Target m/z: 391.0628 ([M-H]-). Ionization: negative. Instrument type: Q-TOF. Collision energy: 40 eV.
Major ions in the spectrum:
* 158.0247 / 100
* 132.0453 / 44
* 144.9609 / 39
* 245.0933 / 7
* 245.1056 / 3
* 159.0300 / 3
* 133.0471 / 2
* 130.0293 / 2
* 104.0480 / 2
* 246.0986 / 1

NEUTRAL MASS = 392.0694
PRECURSOR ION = C19H17Cl2N2O3-
FRAGMENTS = 245.0933 C13H13N2O3-, 158.0247 C9H4NO2-, 144.9609 C6H3Cl2-, 132.0453 C8H6NO-
FORMULA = C19H18Cl2N2O3
RDBE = 11
GROUPS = amide, benzene ring, morpholine, aryl chloride
SMILES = O=C(Nc1ccc(CC(=O)N2CCOCC2)cc1)c1cc(Cl)ccc1Cl
